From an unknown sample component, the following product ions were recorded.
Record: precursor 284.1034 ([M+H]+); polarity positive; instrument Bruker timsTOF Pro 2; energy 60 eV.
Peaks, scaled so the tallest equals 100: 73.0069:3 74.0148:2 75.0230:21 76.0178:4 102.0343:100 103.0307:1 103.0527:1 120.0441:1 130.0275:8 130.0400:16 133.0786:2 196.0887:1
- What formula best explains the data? C15H13N3O3
- Give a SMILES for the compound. N#Cc1ccc(C(=O)N(C2CC2)C2CC(=O)NC2=O)cc1
